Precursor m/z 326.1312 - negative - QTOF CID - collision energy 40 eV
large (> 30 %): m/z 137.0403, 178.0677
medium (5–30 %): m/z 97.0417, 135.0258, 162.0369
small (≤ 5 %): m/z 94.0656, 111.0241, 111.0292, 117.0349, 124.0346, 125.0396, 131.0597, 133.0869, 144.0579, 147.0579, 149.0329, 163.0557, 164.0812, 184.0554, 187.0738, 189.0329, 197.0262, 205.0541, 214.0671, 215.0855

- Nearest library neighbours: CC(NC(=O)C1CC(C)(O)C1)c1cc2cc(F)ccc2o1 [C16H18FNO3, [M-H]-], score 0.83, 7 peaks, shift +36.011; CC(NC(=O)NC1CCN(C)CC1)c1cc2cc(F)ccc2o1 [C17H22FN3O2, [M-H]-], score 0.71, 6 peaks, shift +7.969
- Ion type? [M-H]-
- Neutral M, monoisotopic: 327.1383
- Candidate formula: C18H18FN3O2
- Determine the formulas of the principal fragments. 178.0677 C10H9FNO-, 137.0403 C8H6FO-, 135.0258 C8H4FO-
- Which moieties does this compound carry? amide; benzene ring; furan; aryl fluoride; alkyne
- Structure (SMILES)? C#CCCC1(CCC(=O)NC(C)c2cc3cc(F)ccc3o2)N=N1
- What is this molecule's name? 3-[3-(but-3-yn-1-yl)-3H-diazirin-3-yl]-N-[1-(5-fluoro-1-benzofuran-2-yl)ethyl]propanamide
